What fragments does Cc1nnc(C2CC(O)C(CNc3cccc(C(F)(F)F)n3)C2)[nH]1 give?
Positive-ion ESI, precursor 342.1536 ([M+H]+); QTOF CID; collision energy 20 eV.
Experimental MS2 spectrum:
# large
162.1034 324.1435
# medium
342.1542 150.1031 175.0483
Ion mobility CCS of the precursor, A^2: 177.2
